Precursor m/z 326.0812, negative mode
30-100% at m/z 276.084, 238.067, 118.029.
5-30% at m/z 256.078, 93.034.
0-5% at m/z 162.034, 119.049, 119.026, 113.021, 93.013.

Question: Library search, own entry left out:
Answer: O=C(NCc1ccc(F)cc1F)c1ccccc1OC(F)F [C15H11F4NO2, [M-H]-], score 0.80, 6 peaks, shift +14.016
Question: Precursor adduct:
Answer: [M-H]-
Question: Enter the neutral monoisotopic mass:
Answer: 327.0882
Question: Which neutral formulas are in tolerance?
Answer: C16H13F4NO2 (+0.7 ppm), C13H20ClF2NO2S (+4.1 ppm), C13H15ClFN5O2 (-4.1 ppm), C9H10F5N7O (+5.4 ppm); 67 CHNOPSFCl formulas within 10 ppm
Question: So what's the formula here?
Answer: C16H13F4NO2
Question: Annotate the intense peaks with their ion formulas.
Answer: 276.084 C15H12F2NO2-; 256.078 C15H11FNO2-; 238.067 C15H9FNO-; 118.029 C7H4NO-; 93.034 C6H5O-
Question: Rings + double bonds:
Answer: 9
Question: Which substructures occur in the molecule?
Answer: amide, benzene ring, aryl fluoride
Question: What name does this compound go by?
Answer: 2-(difluoromethoxy)-N-[(1R)-1-(2,4-difluorophenyl)ethyl]benzamide
Question: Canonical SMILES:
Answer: CC(NC(=O)c1ccccc1OC(F)F)c1ccc(F)cc1F
Question: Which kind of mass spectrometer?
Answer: Bruker timsTOF Pro 2
Question: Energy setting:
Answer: 20/40/60 eV combined
Question: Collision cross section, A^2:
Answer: 176.8
